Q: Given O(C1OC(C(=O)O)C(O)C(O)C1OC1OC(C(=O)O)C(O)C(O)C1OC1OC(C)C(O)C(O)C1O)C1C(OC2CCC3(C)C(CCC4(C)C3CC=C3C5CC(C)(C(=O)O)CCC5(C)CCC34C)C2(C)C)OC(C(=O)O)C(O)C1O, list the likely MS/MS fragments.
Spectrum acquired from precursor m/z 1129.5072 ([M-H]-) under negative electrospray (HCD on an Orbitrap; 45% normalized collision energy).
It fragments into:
strong, above 30% of base peak	72.993 [C2HO3-], 113.024 [C5H5O3-], 321.081 [C12H17O10-]
medium, 5-30%	85.029 [C4H5O2-], 71.013 [C3H3O2-], 133.014 [C4H5O5-], 339.091 [C12H19O11-], 99.008 [C4H3O3-], 89.024 [C3H5O3-], 101.024 [C4H5O3-], 59.013 [C2H3O2-], 163.061 [C6H11O5-]
